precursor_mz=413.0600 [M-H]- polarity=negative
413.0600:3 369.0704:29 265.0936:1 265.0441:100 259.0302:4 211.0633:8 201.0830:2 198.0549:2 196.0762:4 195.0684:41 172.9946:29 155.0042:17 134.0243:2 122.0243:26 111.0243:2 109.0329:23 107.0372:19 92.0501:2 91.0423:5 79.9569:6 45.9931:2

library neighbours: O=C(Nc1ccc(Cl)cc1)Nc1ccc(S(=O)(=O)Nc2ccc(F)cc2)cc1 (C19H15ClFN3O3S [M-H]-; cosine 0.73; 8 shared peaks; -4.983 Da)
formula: C20H15FN2O5S
precursor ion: C20H14FN2O5S-
fragments: 369.0704 C19H14FN2O3S-; 211.0633 C13H9NO2-; 155.0042 C6H5NO2S-
neutral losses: CO2 (carbon dioxide) to 369.0704
smiles: O=C(O)c1ccccc1C(=O)Nc1ccc(S(=O)(=O)Nc2ccc(F)cc2)cc1
instrument: Orbitrap ID-X
collision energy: NCE 20/30/60 merged
